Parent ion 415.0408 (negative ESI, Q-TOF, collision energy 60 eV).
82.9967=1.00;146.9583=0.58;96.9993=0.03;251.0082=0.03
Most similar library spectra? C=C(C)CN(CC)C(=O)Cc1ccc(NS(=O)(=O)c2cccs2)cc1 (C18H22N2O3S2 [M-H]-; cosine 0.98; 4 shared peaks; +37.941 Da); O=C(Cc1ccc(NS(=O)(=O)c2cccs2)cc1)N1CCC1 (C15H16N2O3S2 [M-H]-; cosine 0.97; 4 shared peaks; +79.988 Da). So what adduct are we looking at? [M-H]-. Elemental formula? C17H15F3N2O3S2. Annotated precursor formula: C17H14F3N2O3S2-. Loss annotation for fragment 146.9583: C13H11F3N2O. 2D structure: C#CCN(CC(F)(F)F)C(=O)Cc1ccc(NS(=O)(=O)c2cccs2)cc1.
